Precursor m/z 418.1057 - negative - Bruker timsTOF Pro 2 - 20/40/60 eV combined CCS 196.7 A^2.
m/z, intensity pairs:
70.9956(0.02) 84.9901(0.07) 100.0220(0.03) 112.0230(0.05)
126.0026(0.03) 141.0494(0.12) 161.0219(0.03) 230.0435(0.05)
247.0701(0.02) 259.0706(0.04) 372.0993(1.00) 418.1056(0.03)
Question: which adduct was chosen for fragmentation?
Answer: [M+HCOO]-
Question: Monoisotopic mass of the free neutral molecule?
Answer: 373.1072
Question: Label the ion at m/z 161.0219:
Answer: C7H4F3O-
Question: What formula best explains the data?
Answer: C16H18F3N3O2S
Question: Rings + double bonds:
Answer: 8
Question: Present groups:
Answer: urea, benzene ring, thiazole, trifluoromethyl
Question: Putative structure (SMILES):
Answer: Cc1nc(C)c(CNC(=O)NC(C)c2ccc(OC(F)(F)F)cc2)s1
